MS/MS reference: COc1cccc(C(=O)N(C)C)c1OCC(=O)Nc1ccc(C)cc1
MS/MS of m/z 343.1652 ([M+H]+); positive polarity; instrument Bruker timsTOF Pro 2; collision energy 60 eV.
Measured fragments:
65.0382; 0.027
77.0383; 0.130 C6H5+
91.0543; 0.332 C7H7+
93.0335; 0.051 C6H5O+
93.0699; 0.153 C7H9+
105.0572; 0.029 C7H7N+
108.0208; 0.106
118.0653; 0.031 C8H8N+
120.0811; 1.000 C8H10N+
133.0524; 0.027 C8H7NO+
136.0159; 0.103
151.0394; 0.235 C8H7O3+
CCS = 184.8
